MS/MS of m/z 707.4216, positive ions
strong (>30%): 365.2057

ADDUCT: [2M+Na]+
FORMULA: C18H26N6O
FRAGMENTS: 365.2057 C18H26N6NaO+
RDBE: 9
INSTRUMENT: Bruker timsTOF Pro 2
COLLISION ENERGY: 20 eV
CCS: 252.5
